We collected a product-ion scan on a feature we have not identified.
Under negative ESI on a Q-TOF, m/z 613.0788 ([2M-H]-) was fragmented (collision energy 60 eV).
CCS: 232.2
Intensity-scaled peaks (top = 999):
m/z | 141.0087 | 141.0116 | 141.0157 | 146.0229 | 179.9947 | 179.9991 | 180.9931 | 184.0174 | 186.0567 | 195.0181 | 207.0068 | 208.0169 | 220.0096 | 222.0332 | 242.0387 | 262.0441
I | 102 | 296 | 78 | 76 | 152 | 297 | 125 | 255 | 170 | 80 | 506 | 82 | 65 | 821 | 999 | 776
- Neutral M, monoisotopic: 307.0423
- Annotated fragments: 242.0387 C11H10ClFNO2-; 222.0332 C11H9ClNO2-; 184.0174 C8H7ClNO2-
- Composition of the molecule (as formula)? C12H12ClF2NO4
- Can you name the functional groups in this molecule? carboxylic acid; amide; methoxy; benzene ring; aryl chloride
- SMILES: COc1cc(C(=O)NC(CC(F)F)C(=O)O)ccc1Cl
- Known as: 2-[(4-chloro-3-methoxyphenyl)formamido]-4,4-difluorobutanoic acid
